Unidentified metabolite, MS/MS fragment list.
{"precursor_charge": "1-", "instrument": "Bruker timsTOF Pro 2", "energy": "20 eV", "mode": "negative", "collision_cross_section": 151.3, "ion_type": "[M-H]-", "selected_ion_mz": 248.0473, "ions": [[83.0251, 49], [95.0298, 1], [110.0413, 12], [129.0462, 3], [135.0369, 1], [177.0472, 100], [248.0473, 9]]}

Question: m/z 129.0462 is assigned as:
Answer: C8H5N2-
Question: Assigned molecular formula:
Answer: C11H8FN3O3
Question: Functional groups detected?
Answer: amide; benzene ring; aryl fluoride
Question: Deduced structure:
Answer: N(C(=O)C(=O)Nc1cccc(F)c1)c1ccon1
